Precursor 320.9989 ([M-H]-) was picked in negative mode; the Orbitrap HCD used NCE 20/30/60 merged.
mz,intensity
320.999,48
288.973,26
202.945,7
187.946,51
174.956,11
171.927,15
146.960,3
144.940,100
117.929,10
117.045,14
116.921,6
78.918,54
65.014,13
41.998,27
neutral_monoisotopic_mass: 322.0065
Molecular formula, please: C12H11BrN4O2
MS2 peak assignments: 288.973 C11H6BrN4O-; 187.946 C4H3BrN3O-; 144.940 C3H2BrN2-; 78.918 Br-; 41.998 CNO-
Which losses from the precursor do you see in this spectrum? CH4O (methanol) to 288.973
Deduced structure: COc1ccccc1C=NNC(=O)c1[nH]ncc1Br
